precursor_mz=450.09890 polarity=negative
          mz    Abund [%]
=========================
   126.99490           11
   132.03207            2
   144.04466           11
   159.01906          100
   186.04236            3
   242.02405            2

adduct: [M+Cl]-
candidate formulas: C21H22ClN3O4 (-0.9 ppm), C15H23ClN7O3P (+1.6 ppm), C16H19F2N5O6 (-2.0 ppm), C11H25N7O6S2 (-3.1 ppm), C10H24ClF2N5O8 (+3.3 ppm); 87 CHNOPSFCl formulas within 5 ppm
formula: C21H22ClN3O4
groups: amide; tertiary amine; benzene ring; morpholine; aryl chloride
smiles: CC(Oc1ccccc1Cl)C(=O)Nc1ccc2onc(CN3CCOCC3)c2c1
instrument: Orbitrap ID-X
collision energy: NCE 60
